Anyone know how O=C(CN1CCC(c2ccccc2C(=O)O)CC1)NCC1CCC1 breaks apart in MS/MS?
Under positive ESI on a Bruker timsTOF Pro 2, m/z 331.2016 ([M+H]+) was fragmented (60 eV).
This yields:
x=91.0548 y=81, x=115.0550 y=23, x=116.0620 y=19, x=127.0546 y=22, x=128.0626 y=69, x=129.0702 y=100, x=131.0860 y=50, x=157.0653 y=16
